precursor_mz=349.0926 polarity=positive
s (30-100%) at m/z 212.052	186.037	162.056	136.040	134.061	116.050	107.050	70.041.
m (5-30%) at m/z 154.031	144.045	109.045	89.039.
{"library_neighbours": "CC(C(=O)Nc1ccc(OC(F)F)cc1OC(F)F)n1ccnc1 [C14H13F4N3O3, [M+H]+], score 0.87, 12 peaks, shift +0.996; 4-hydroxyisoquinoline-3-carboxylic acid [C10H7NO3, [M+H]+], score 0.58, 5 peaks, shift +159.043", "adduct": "[M+H]+", "neutral_mass": "348.0846", "formula": "C13H12F4N4O3", "rdbe": "8", "groups": "amide; benzene ring", "smiles": "O(c1ccc(NC(=O)C(C)n2cncn2)c(OC(F)F)c1)C(F)F", "instrument": "Bruker timsTOF Pro 2", "collision_energy": "60 eV", "ccs": "178.9"}
